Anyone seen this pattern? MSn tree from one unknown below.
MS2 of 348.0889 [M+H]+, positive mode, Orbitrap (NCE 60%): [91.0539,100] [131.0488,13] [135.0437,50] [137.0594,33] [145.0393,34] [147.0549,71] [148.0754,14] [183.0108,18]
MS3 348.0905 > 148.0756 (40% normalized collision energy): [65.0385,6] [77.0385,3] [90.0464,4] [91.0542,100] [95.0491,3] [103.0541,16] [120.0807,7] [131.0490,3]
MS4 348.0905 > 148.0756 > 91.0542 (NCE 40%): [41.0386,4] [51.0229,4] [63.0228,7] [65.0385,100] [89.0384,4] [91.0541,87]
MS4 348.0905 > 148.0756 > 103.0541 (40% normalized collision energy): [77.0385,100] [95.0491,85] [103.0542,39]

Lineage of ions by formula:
C17H18NO5S+ -(C8H8O4S)-> C9H10NO+ -(C2H3NO)-> C7H7+
C17H18NO5S+ -(C8H8O4S)-> C9H10NO+ -(CH3NO)-> C8H7+
Give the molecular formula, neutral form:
C17H17NO5S
Structural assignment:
C(=O)(O)c1cccc(CCNS(=O)(=O)c2ccc3c(c2)CCO3)c1
